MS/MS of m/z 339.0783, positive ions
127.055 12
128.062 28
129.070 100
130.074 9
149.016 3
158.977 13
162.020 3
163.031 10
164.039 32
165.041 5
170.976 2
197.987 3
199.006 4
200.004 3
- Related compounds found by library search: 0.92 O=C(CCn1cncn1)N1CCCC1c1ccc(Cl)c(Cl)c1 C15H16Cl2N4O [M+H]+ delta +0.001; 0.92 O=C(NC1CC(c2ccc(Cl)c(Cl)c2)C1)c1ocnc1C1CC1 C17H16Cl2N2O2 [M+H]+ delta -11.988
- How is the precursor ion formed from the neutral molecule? [M+H]+
- Which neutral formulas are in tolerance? C11H17ClFN4O3P (-0.2 ppm), C15H16Cl2N4O (+2.7 ppm), C21H10N2O3 (+5.6 ppm), C15H11N6O2P (+8.6 ppm), C9H15ClN6O6 (-9.3 ppm); 113 CHNOPSFCl formulas within 10 ppm
- Suggest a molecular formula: C15H16Cl2N4O
- Main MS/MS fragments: 164.039 C10H9Cl+, 158.977 C7H5Cl2+, 129.070 C10H9+, 128.062 C10H8+, 127.055 C10H7+
- Proposed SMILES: CC1c2cc(Cl)c(Cl)cc2CCN1C(=O)CCn1ccnn1
- Name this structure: 1-(6,7-dichloro-1-methyl-1,2,3,4-tetrahydroisoquinolin-2-yl)-3-(1H-1,2,3-triazol-1-yl)propan-1-one
- Instrument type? Bruker timsTOF Pro 2
- CE: 60 eV
- CCS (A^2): 183.7
